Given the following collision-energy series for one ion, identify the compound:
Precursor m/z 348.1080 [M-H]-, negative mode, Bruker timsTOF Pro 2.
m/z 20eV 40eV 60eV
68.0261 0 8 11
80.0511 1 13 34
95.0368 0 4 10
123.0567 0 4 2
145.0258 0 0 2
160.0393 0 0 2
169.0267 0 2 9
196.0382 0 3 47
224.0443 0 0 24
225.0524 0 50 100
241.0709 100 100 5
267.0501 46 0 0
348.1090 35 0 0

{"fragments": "267.0501 C11H6F3N4O-, 241.0709 C10H8F3N4-, 224.0443 C10H5F3N3-, 95.0368 C3H3N4-, 80.0511 C5H6N-, 68.0261 C2H2N3-", "formula": "C16H14F3N5O", "smiles": "Cc1[nH]ccc1C(=O)NC(c1cccc(C(F)(F)F)c1)c1nnc[nH]1", "name": "2-methyl-N-[(4H-1,2,4-triazol-3-yl)[3-(trifluoromethyl)phenyl]methyl]-1H-pyrrole-3-carboxamide"}
